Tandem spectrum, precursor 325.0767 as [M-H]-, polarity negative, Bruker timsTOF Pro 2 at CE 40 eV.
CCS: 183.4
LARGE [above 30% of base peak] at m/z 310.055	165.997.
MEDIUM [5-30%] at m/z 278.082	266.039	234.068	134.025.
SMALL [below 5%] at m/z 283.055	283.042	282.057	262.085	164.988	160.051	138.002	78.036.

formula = C16H14N4O2S
smiles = CS(=O)c1ccc(NC(=O)c2cc(-n3cccn3)ccn2)cc1
